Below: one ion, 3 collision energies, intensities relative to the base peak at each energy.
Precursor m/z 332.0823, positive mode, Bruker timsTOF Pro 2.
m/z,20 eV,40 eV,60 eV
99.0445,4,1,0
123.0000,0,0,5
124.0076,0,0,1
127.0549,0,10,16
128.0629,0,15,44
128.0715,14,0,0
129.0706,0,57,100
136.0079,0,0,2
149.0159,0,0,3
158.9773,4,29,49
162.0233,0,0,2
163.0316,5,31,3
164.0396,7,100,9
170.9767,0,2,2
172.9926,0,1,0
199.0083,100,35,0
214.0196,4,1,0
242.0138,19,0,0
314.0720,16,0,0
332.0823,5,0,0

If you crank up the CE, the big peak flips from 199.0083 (C10H9Cl2+) to 129.0706 (C10H9+).
1. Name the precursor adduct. [M+H]+
2. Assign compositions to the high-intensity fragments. 314.0720 C15H18Cl2NO2+; 242.0138 C11H10Cl2NO+; 199.0083 C10H9Cl2+; 164.0396 C10H9Cl+; 163.0316 C10H8Cl+; 158.9773 C7H5Cl2+; 129.0706 C10H9+; 128.0715 C6H10NO2+
3. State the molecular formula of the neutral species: C15H19Cl2NO3
4. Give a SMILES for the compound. CC(C)(O)C(O)C(=O)NCC1CC1c1ccc(Cl)cc1Cl
